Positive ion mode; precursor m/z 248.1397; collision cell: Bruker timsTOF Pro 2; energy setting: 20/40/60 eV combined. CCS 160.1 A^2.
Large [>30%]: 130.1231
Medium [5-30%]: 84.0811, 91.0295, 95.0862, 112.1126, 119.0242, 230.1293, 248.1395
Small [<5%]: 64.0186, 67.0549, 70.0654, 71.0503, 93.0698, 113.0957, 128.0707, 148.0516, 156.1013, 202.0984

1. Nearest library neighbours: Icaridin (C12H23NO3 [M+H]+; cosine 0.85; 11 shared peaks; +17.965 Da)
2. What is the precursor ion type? [M+H]+
3. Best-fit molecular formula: C13H17N3O2
4. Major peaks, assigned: 230.1293 C13H16N3O+; 130.1231 C7H16NO+; 119.0242 C6H3N2O+; 112.1126 C7H14N+; 84.0811 C5H10N+
5. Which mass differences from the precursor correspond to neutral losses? H2O (water) to 230.1293
6. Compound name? 5-[2-(2-hydroxyethyl)piperidine-1-carbonyl]-1H-pyrrole-3-carbonitrile
7. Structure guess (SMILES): N#Cc1c[nH]c(C(=O)N2CCCCC2CCO)c1
